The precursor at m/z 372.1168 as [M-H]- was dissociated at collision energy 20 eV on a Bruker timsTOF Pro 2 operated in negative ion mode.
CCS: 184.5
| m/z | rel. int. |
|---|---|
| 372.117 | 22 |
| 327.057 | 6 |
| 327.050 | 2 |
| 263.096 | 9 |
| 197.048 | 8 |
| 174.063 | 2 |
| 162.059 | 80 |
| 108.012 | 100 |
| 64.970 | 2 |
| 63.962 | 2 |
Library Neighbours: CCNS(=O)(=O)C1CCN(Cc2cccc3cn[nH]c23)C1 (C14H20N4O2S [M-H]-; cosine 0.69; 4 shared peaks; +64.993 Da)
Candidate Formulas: C11H19ClF3N7O2 (0.0 ppm), C20H21FNO3P (-0.6 ppm), C9H15F4N9O3 (+1.8 ppm), C16H24ClN3O3S (+3.7 ppm), C10H20F5N3O6 (-8.4 ppm); 100 CHNOPSFCl formulas within 10 ppm
Formula: C16H24ClN3O3S
Neutral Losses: C2H7N (dimethylamine or ethylamine) to 327.057
Smiles: CN(C)S(=O)(=O)C1CCCN(C(=O)NCCc2cccc(Cl)c2)C1
